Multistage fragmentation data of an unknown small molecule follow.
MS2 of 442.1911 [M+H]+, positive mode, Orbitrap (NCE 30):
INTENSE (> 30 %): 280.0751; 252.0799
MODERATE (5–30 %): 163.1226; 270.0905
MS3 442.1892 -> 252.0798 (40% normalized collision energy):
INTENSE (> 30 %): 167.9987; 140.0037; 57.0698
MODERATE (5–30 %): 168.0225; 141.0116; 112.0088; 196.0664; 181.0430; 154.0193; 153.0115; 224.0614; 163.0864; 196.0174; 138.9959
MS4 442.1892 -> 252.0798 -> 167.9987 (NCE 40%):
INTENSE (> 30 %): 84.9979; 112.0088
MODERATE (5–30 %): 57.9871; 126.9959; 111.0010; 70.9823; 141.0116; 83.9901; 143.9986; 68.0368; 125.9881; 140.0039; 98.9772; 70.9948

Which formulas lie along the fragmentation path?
C22H28N5O3S+ -(C11H14N2O)-> C11H14N3O2S+ -(C5H10N)-> C6H4N2O2S+
Q: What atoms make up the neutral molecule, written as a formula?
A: C22H27N5O3S
Q: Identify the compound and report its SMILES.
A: CC(C)CN1C(=O)CSc2cnn(CC(=O)N3CCN(c4ccccc4)CC3)c(=O)c21
